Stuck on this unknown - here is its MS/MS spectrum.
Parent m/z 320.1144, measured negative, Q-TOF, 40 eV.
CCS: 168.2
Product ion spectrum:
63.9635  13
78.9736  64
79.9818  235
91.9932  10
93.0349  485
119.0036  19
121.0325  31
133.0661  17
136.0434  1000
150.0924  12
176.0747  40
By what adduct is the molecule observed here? [M-H]-
Anyone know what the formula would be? C14H21F2NO3S
Structure, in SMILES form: CCCCS(=O)(=O)NC(CC)c1ccccc1OC(F)F
Proposed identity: N-{1-[2-(difluoromethoxy)phenyl]propyl}butane-1-sulfonamide
